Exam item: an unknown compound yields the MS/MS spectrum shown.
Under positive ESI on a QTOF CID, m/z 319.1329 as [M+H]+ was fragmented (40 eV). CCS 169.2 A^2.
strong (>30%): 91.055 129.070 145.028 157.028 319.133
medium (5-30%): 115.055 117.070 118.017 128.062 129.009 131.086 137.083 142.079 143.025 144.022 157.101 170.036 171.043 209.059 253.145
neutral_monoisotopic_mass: 318.1247
Which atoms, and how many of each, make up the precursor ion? C16H20ClN4O+
Q: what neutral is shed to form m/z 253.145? CH3ClO
Which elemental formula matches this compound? C16H19ClN4O
What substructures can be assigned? alcohol, aniline nitrogen, benzene ring, piperidine, pyrimidine, aryl chloride
Any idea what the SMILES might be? Nc1ncnc(N2CCCC(CO)(c3ccccc3)C2)c1Cl
